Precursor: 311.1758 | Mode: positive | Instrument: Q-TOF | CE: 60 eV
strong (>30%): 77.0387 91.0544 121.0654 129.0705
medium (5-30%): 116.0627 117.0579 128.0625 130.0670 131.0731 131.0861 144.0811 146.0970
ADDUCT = [M+H]+
CANDIDATE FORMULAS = C19H22N2O2 (+1.3 ppm), C9H20F2N8O2 (+2.6 ppm), C14H23ClN6 (+4.0 ppm), C11H27ClN6S (-6.8 ppm); 26 CHNOPSFCl formulas within 10 ppm
FORMULA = C19H22N2O2
PRECURSOR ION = C19H23N2O2+
FRAGMENTS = 131.0861 C10H11+, 130.0670 C9H8N+, 129.0705 C10H9+, 128.0625 C10H8+, 121.0654 C8H9O+, 117.0579 C8H7N+, 91.0544 C7H7+, 77.0387 C6H5+
DIAGNOSTIC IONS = 91.0544 = benzyl/tropylium, 77.0387 = phenyl
SMILES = OCc1cccc(CNC(=O)N2Cc3ccccc3CC2C)c1
